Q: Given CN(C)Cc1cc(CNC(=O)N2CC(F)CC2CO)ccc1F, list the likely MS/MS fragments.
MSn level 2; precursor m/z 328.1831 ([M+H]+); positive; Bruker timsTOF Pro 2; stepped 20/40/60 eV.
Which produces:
209.1095 100 / 164.0511 46 [C9H7FNO+] / 328.1841 32 [C16H24F2N3O2+] / 123.0611 29 / 102.0718 8 [C5H9FN+] / 138.0719 6 / 283.1258 5 [C14H17F2N2O2+] / 120.0826 5 [C5H11FNO+] / 118.0665 4 [C5H9FNO+] / 103.0548 4 [C8H7+] / 109.0454 3 / 105.0704 3 [C8H9+]
